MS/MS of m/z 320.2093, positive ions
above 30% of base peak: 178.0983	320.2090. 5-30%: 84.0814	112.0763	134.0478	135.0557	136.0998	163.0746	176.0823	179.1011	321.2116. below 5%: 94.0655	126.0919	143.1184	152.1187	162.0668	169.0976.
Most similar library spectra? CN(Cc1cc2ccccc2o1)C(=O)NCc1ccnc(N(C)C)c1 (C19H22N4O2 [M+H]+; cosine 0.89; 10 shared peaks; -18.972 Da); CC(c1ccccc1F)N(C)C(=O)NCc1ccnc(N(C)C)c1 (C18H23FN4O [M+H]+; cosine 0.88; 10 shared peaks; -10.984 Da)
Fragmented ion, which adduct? [M+H]+
Which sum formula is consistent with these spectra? C16H25N5O2
Formula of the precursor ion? C16H26N5O2+
Structurally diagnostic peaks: 84.0814 = tetrahydropyridinium (piperidine type)
Functional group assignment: amide, urea, pyridine, piperidine
State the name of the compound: N1-{[2-(dimethylamino)pyridin-4-yl]methyl}-N4-methylpiperidine-1,4-dicarboxamide
Canonical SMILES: CNC(=O)C1CCN(C(=O)NCc2ccnc(N(C)C)c2)CC1
Which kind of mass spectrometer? Bruker timsTOF Pro 2
Which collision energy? stepped 20/40/60 eV
CCS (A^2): 171.9
